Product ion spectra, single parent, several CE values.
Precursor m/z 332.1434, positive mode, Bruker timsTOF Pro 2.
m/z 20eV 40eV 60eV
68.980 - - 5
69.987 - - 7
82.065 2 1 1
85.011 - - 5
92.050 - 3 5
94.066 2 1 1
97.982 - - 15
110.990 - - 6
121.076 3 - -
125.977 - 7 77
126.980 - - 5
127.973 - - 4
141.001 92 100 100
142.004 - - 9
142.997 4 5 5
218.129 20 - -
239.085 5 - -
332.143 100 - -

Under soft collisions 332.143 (C17H22N3O2S+) leads; under hard collisions 141.001 (C6H5O2S+) leads.
1. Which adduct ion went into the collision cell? [M+H]+
2. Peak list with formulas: 218.129 C12H16N3O+; 141.001 C6H5O2S+
3. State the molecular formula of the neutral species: C17H21N3O2S
4. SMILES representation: COc1ccsc1C(=O)N(Cc1cccnc1)CC1CCNC1
